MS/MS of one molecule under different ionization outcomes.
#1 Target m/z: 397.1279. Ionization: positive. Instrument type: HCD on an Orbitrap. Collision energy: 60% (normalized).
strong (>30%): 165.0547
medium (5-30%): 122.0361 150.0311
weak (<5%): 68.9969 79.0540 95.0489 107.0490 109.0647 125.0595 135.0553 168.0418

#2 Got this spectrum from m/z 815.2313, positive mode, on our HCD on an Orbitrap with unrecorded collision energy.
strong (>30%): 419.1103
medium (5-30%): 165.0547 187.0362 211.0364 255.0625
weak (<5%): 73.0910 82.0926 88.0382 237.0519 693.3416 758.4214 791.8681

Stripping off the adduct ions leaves 396.1206 from 397.1279 as [M+H]+; 396.1210 from 815.2313 as [2M+Na]+.
Q: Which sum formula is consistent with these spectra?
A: C22H20O7
Q: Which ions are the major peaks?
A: from the [2M+Na]+ precursor, 419.1103 C22H20NaO7+, 255.0625 C13H12NaO4+, 211.0364 C11H8NaO3+, 187.0362 C9H8NaO3+, 165.0547 C9H9O3+
Q: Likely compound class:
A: Organoheterocyclic compounds / Azaphilones
Q: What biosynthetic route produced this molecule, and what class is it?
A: Polyketides / Chromanes
Q: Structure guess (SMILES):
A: CC=CC1=CC2=CC(=O)C(C)(OC(=O)c3c(C)cc(O)cc3OC)C(=O)C2=CO1
Q: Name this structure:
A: [7-methyl-6,8-dioxo-3-[(E)-prop-1-enyl]isochromen-7-yl] 4-hydroxy-2-methoxy-6-methylbenzoate
